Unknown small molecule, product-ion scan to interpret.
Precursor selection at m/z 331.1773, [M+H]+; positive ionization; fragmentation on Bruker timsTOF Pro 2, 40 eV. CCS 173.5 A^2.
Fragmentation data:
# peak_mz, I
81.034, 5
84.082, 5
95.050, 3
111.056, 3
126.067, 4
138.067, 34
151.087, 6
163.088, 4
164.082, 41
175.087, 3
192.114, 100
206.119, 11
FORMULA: C17H22N4O3
SMILES: Cn1ccnc(N2CCCC(NC(=O)CCc3ccoc3)C2)c1=O
